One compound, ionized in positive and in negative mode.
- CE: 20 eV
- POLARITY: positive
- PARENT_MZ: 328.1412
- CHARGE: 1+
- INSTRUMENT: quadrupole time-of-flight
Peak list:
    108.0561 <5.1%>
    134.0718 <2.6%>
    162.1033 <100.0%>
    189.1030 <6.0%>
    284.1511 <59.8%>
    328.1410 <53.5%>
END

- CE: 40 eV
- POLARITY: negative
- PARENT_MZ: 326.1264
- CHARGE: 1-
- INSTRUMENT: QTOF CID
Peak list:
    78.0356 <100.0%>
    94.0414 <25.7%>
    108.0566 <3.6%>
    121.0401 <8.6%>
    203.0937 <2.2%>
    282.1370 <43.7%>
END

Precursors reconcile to 327.1339 from 328.1412 as [M+H]+, 327.1337 from 326.1264 as [M-H]-.
Deduce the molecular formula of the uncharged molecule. C16H17N5O3
Annotated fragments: from the [M-H]- precursor, 282.1370 C15H16N5O-, 121.0401 C6H5N2O-, 108.0566 C5H6N3-, 94.0414 C4H4N3-, 78.0356 C5H4N-
Connectivity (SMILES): O=C(NC1CCCN(c2ncccn2)C1)c1ccc(C(=O)O)nc1
Record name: 5-{[1-(pyrimidin-2-yl)piperidin-3-yl]carbamoyl}pyridine-2-carboxylic acid
